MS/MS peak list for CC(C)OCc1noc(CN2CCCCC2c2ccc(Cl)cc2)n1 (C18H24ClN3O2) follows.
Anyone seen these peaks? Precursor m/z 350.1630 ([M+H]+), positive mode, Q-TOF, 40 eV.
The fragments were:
82.065 9 C5H8N+
83.073 7 C5H9N+
101.035 6 C3H5N2O2+
125.016 55 C7H6Cl+
151.031 2 C9H8Cl+
163.032 2 C10H8Cl+
165.048 3 C10H10Cl+
208.089 100 C12H15ClN+
